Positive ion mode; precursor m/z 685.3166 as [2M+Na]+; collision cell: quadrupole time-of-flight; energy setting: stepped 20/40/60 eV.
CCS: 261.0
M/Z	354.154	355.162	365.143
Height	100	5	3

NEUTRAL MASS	331.1644
FORMULA	C16H21N5O3
PRECURSOR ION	C32H42N10NaO6+
FRAGMENTS	354.154 C16H21N5NaO3+
